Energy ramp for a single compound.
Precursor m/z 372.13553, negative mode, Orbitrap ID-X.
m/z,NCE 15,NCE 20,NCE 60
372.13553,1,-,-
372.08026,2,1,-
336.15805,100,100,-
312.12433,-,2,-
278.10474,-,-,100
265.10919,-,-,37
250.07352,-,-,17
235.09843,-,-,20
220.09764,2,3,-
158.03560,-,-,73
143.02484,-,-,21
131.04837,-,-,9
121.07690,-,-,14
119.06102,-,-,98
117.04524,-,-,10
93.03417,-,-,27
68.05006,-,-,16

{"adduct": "[M+Cl]-", "fragments": "336.15805 C17H18N7O-, 121.07690 C7H9N2-, 119.06102 C7H7N2-, 117.04524 C7H5N2-", "formula": "C17H19N7O", "smiles": "CCn1nnnc1-c1cccc(NC(=O)c2cnc3n2CCCC3)c1"}
